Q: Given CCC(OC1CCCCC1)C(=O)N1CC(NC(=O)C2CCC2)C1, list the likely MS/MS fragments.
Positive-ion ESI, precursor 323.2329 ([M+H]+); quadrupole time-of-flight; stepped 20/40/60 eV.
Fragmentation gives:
323.234, 100% [C18H31N2O3+]; 241.155, 48% [C12H21N2O3+]; 160.097, 18%; 155.118, 10% [C8H15N2O+]; 83.086, 7% [C6H11+]; 74.060, 4% [C3H8NO+]; 165.103, 4% [C9H13N2O+]; 159.113, 3% [C7H15N2O2+]; 242.175, 3%; 138.092, 3% [C8H12NO+]; 101.072, 2% [C4H9N2O+]; 156.102, 2% [C8H14NO2+]; 100.076, 2% [C5H10NO+]
